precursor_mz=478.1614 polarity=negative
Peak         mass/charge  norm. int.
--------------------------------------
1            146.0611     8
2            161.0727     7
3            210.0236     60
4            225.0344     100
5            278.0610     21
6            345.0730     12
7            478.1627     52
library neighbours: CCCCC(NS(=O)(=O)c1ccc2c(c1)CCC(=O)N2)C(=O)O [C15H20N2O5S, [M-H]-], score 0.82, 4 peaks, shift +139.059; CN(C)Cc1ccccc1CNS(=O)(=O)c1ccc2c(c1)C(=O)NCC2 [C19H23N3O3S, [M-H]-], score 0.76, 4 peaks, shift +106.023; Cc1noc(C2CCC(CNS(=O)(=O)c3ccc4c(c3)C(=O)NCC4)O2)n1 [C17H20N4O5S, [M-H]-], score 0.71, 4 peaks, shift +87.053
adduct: [M-H]-
neutral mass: 479.1679
candidate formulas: C26H26FN3O3S (+1.6 ppm), C29H22F5N (+3.0 ppm), C28H27ClFNO3 (+4.9 ppm), C17H34FNO9S2 (+5.8 ppm); 279 CHNOPSFCl formulas within 10 ppm
formula: C26H26FN3O3S
rdbe: 15
smiles: O=C1CCc2cc(S(=O)(=O)NC3CN(Cc4ccccc4)CC3c3ccc(F)cc3)ccc2N1
instrument: Bruker timsTOF Pro 2
collision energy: 40 eV
ccs: 216.9
